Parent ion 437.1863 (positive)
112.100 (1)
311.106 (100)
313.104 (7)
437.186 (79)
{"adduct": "[M+H]+", "neutral_mass": "436.1780", "candidate_formulas": "C20H28N4O5S (+2.3 ppm), C18H30F2N4O2S2 (+2.7 ppm), C26H29O4P (-3.0 ppm); 187 CHNOPSFCl formulas within 10 ppm", "formula": "C20H28N4O5S", "smiles": "CC(C)(C)c1nc(CN2CCCN(S(=O)(=O)c3ccc4c(c3)OCCO4)CC2)no1", "instrument": "Bruker timsTOF Pro 2", "collision_energy": "20 eV", "ccs": "207.8"}
